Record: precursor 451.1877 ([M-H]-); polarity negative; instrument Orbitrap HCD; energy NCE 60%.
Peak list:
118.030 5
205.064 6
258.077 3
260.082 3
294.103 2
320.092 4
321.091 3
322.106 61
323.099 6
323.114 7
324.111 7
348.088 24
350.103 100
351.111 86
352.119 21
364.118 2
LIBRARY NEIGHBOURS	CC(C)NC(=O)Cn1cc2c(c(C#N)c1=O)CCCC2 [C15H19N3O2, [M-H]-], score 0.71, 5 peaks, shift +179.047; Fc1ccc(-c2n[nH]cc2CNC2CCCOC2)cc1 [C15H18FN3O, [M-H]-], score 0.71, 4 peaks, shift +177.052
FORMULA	C26H24N6O2
FRAGMENTS	352.119 C21H14N5O-; 350.103 C21H12N5O-; 205.064 C13H7N3-
CLASS	Diazanaphthalenes / Benzodiazines
SMILES	CC(C)NC(=O)COc1cccc(-c2nc(Nc3ccc4[nH]ncc4c3)c3ccccc3n2)c1
